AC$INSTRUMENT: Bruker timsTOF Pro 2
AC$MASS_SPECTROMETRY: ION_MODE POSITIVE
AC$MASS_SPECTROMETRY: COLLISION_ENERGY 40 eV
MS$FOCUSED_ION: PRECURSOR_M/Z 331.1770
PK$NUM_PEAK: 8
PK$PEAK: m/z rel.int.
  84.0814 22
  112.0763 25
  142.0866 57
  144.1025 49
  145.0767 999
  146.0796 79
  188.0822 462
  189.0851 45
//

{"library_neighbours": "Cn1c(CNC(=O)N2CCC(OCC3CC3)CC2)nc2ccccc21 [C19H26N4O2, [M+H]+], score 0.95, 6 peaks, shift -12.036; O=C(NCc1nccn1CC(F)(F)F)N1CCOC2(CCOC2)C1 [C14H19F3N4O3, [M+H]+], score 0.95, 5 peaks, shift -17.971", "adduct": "[M+H]+", "formula": "C17H22N4O3", "fragments": "188.0822 C10H10N3O+; 145.0767 C9H9N2+; 144.1025 C7H14NO2+; 142.0866 C7H12NO2+", "smiles": "COC(=O)C1CCCN(C(=O)NCc2nc3ccccc3n2C)C1"}
